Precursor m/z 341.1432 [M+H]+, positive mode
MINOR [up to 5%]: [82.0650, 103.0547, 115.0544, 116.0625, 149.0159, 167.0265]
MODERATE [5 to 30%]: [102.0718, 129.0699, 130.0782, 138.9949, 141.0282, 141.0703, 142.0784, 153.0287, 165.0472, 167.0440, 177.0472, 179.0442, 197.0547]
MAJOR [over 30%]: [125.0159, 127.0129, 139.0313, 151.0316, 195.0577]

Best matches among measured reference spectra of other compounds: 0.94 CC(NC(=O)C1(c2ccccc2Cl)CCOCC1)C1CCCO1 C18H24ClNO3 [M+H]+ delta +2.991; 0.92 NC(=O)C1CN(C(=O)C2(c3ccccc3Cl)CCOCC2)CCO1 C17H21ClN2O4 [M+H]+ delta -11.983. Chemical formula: C17H22ClFN2O2. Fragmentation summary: 141.0703 C11H9+, 139.0313 C8H8Cl+, 130.0782 C10H10+, 129.0699 C10H9+, 116.0625 C9H8+, 115.0544 C9H7+, 103.0547 C8H7+, 102.0718 C5H9FN+. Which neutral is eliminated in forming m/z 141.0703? C6H14ClFN2O2. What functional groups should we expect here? amide; secondary amine; benzene ring; pyrrolidine; aryl chloride. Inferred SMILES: O=C(NCC1CC(F)CN1)C1(c2ccccc2Cl)CCOCC1. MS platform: Bruker timsTOF Pro 2. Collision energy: 40 eV. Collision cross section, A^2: 178.5.
